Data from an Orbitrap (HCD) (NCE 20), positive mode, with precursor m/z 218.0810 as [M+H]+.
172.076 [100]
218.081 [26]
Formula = C12H11NO3
Fragments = 172.076 C11H10NO+
Smiles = Cc1oc(-c2ccccc2)nc1CC(=O)O
Name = 2-(5-methyl-2-phenyl-1,3-oxazol-4-yl)acetic acid
